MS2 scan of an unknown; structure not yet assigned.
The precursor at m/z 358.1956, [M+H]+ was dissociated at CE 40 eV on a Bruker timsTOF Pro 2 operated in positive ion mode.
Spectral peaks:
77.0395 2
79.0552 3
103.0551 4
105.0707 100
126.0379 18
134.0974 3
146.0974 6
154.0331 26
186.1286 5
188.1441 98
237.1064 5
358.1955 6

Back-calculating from [M+H]+, 358.1956 - 1.0073 yields a neutral mass of 357.1883 Da.
Mass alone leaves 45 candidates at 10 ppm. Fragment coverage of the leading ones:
C17H28FN3O2S -0.8 ppm, 100%
C18H32NO2PS -2.3 ppm, 100%
C20H27N3OS +2.4 ppm, 100%
C17H25F2N3O3 +5.4 ppm, 100%
C13H24FN9S +6.7 ppm, 100%
Fragment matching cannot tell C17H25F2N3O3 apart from C20H27N3OS; the correct formula is C20H27N3OS (+2.4 ppm, RDBE 9).
With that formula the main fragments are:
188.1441 C13H18N+, loss of C7H10N2OS
154.0331 C7H8NOS+, loss of C13H20N2
146.0974 C10H12N+, loss of C10H16N2OS
126.0379 C6H8NS+, loss of C14H20N2O
105.0707 C8H9+, loss of C12H19N3OS
The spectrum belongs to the C20H27N3OS compound c1cccc(CCN2CCC(NC(=O)c3cnc(CCC)s3)CC2)c1.
